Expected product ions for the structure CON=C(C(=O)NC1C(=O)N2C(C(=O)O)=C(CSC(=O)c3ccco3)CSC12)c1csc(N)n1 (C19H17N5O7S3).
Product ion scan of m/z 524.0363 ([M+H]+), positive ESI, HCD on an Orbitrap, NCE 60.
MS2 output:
{"mzs": [44.9792,80.0492,85.0104,95.0126,97.0105,100.0213,112.0214,124.0214,125.0041,126.0120,127.0198,140.0165,140.9992,144.0226,152.0163,156.0111,156.0230,166.0310,182.0260,197.0496], "intensities": [10,10,19,56,16,12,11,13,95,100,45,9,19,15,10,14,14,66,12,10]}
